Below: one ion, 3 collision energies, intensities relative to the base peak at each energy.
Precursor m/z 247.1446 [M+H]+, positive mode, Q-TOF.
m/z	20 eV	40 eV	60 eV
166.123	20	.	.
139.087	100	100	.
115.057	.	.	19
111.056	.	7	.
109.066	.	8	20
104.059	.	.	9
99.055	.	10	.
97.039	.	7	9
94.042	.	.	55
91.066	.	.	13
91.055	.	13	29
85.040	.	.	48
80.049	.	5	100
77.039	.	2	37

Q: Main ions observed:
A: 166.123 C10H16NO+, 139.087 C7H11N2O+, 115.057 C9H7+, 109.066 C7H9O+, 94.042 C6H6O+, 91.055 C7H7+, 85.040 C3H5N2O+, 77.039 C6H5+
Q: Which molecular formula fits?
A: C14H18N2O2
Q: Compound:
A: 1-[2-(4-methylphenoxy)propyl]-3-(prop-2-yn-1-yl)urea
Q: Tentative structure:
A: C#CCNC(=O)NCC(C)Oc1ccc(C)cc1
